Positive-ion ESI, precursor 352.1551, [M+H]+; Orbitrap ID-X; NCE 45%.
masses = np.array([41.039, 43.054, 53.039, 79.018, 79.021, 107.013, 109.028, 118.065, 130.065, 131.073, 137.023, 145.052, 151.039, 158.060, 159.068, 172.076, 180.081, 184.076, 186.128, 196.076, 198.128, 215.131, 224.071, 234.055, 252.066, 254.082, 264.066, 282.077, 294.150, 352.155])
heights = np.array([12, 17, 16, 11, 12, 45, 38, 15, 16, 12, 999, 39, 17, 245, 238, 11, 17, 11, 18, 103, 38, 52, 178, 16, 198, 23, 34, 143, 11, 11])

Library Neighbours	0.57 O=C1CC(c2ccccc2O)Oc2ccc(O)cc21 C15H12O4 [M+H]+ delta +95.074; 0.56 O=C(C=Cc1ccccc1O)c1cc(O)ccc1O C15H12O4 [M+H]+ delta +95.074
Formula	C21H21NO4
Precursor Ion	C21H22NO4+
Smiles	CCCCCN1C(=O)C2(COc3cc4c(cc32)OCO4)c2ccccc21
